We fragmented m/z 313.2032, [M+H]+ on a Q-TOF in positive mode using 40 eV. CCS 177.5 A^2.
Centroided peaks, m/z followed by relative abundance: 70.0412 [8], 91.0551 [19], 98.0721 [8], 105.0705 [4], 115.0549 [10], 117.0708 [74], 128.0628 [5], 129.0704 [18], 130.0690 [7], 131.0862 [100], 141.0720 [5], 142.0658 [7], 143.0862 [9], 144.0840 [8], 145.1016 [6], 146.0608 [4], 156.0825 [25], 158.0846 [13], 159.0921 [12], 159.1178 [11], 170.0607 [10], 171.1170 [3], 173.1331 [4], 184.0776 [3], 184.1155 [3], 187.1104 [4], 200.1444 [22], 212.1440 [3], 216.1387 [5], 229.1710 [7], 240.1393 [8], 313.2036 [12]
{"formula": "C18H24N4O", "groups": "amide, benzene ring", "smiles": "c12ccccc1C(C)(C)CCC2CNC(=O)c1cnnn1CC"}
